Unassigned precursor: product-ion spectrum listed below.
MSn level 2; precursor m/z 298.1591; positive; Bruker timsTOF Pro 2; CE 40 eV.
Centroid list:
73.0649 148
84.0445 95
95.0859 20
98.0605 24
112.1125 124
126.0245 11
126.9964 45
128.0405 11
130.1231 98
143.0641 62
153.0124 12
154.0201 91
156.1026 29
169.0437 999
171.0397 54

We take [M+H]+, so the intact neutral weighs 298.1591 - 1.0073 = 297.1518 Da.
Tolerance 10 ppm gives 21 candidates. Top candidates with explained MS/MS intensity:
C14H23N3O2S +2.4 ppm, 96%
C13H25ClFNO3 +3.8 ppm, 83%
C12H25FNO4P +4.4 ppm, 34%
C9H24ClN7S +5.3 ppm, 67%
The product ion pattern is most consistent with C14H23N3O2S (mass error +2.4 ppm, RDBE 5).
Given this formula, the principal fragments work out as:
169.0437 C7H9N2OS+, loss of C7H15NO
154.0201 C6H6N2OS+, loss of C8H18NO
143.0641 C6H11N2S+, loss of C8H13NO2
130.1231 C7H16NO+, loss of C7H8N2OS
126.9964 C4H3N2OS+, loss of C10H21NO
112.1125 C7H14N+, loss of C7H10N2O2S
84.0445 C4H6NO+, loss of C10H18N2OS
73.0649 C4H9O+, loss of C10H15N3OS
Substructures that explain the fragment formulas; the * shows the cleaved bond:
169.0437 *C(=O)Nc1ncc(C(C)C)s1
143.0641 *Nc1ncc(C(C)C)s1
130.1231 *N1CC(C)OC(C)(C)C1
126.9964 *C(=O)Nc1ncc(*)s1
Final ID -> CC1CN(C(=O)Nc2ncc(C(C)C)s2)CC(C)(C)O1 | C14H23N3O2S
